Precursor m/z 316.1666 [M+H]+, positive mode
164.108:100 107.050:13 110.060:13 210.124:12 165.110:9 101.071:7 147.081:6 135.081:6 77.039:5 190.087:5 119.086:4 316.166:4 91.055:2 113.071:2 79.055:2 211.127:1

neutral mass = 315.1583
candidate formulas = C14H28ClF2NS (-1.8 ppm), C9H23ClFN7O2 (+2.4 ppm), C17H21N3O3 (+3.3 ppm), C17H21F4N (-5.4 ppm), C12H27F2N3S2 (-6.7 ppm); 33 CHNOPSFCl formulas within 10 ppm
formula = C17H21N3O3
groups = urea; benzene ring
smiles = c1c(C)noc1CCNC(=O)N1Cc2ccccc2OCC1C
instrument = Bruker timsTOF Pro 2
collision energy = stepped 20/40/60 eV
ccs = 168.6
